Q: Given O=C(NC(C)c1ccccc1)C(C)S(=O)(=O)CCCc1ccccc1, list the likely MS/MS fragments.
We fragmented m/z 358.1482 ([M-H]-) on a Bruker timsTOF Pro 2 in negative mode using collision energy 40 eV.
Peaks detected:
peakList:
  63.9634: 18  # O2S-
  78.9865: 100  # CH3O2S-
  93.0024: 29  # C2H5O2S-
  107.0179: 46  # C3H7O2S-
  176.1076: 4  # C11H14NO-
